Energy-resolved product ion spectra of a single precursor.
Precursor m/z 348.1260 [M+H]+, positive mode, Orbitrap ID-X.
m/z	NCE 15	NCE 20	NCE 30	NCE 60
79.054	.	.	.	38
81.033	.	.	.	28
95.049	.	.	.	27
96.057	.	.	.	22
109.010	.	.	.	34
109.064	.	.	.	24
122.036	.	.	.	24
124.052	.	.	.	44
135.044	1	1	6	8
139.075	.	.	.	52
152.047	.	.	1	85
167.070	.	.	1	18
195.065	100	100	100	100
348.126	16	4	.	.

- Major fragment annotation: 195.065 C10H11O4+; 167.070 C9H11O3+; 152.047 C8H8O3+; 139.075 C8H11O2+; 124.052 C7H8O2+; 122.036 C7H6O2+; 109.064 C7H9O+; 109.010 C6H5S+
- Suggest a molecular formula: C18H21NO4S
- What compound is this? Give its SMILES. c1csc(C2(CNC(=O)c3cc(OC)c(OC)c(OC)c3)CC2)c1
